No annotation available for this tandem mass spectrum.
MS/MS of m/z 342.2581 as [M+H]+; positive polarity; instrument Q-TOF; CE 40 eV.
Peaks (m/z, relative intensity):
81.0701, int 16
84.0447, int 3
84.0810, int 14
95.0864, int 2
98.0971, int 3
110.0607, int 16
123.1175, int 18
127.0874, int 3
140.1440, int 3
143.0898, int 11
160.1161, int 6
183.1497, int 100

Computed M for [M+H]+: 342.2581 - 1.0073 = 341.2508
Accurate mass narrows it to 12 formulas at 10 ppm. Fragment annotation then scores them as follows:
C18H35N3OS +2.2 ppm, 100%
C18H32FN3O2 +8.7 ppm, 92%
C15H31N7O2 -9.1 ppm, 92%
m/z 160.1161 cannot arise from C15H31N7O2, but from C18H35N3OS it is readily C8H18NS+.
The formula C18H35N3OS best accounts for the observed fragments, at +2.2 ppm and RDBE 3.
Diagnostic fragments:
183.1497 C10H19N2O+, loss of C8H17NS
160.1161 C8H18NS+, loss of C10H18N2O
143.0898 C8H15S+, loss of C10H21N3O
123.1175 C9H15+, loss of C9H21N3OS
110.0607 C6H8NO+, loss of C12H28N2S
84.0810 C5H10N+, loss of C13H26N2OS; tetrahydropyridinium (piperidine type)
81.0701 C6H9+, loss of C12H27N3OS
ID: CCSC1CCCCC1NC(=O)NC1CC(C)(C)NC(C)(C)C1  FORMULA: C18H35N3OS
